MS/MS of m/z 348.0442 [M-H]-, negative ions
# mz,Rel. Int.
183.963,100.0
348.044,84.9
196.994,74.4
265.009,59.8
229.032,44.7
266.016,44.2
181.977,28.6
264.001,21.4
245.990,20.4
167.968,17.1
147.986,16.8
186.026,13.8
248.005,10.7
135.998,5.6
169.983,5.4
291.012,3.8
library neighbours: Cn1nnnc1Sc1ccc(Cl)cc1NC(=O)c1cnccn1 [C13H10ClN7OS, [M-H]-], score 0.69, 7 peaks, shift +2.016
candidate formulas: C13H12ClN7OS (+0.6 ppm), C19H12NO4P (+3.1 ppm), C11H16N3O6PS (+5.0 ppm), C15H12FN3O4S (-5.1 ppm), C11H5F2N9O3 (+9.0 ppm); 112 CHNOPSFCl formulas within 10 ppm
formula: C13H12ClN7OS
groups: amide; benzene ring; pyrazole; aryl chloride
smiles: Cn1nccc1C(=O)Nc1cc(Cl)ccc1Sc1nnnn1C
instrument: Bruker timsTOF Pro 2
collision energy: stepped 20/40/60 eV
ccs: 175.8
